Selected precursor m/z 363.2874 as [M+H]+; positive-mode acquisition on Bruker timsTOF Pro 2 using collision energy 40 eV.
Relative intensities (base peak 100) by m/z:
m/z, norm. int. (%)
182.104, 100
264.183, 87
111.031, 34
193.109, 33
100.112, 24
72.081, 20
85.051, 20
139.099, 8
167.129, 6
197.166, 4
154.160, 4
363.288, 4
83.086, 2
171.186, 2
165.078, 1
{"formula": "C19H34N6O", "smiles": "CC1CCCN(C(C)(C)CNC(=O)Nc2ncn(C3CCCCC3)n2)C1"}
